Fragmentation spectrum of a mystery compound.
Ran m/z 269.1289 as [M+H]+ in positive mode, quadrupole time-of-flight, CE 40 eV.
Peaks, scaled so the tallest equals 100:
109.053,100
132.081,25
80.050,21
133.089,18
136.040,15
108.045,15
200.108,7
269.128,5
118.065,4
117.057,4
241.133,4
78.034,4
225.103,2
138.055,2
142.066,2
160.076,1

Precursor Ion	C16H17N2O2+
Formula	C16H16N2O2
Rdbe	10
Smiles	Cc1cccc2c1CCN2C(=O)c1ccn(C)c(=O)c1
